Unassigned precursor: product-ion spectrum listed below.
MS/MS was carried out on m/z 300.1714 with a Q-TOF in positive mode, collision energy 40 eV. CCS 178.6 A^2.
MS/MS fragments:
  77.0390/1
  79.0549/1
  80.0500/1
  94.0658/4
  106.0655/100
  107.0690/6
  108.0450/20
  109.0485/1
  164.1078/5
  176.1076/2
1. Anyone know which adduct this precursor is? [M+H]+
2. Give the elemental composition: C17H21N3O2
3. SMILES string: CC(C)C(=O)Nc1ccc(CNC(=O)c2cccn2C)cc1
4. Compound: 1-methyl-N-{[4-(2-methylpropanamido)phenyl]methyl}-1H-pyrrole-2-carboxamide
